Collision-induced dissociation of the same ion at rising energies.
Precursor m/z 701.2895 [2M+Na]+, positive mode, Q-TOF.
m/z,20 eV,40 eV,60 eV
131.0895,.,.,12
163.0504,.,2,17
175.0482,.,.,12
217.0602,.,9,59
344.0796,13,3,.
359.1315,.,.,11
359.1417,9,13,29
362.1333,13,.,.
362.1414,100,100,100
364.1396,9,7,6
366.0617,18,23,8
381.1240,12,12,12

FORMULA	C17H25NO4S
SMILES	CCc1ccc(C(=O)N2CCOCC2(C)CC)cc1S(C)(=O)=O
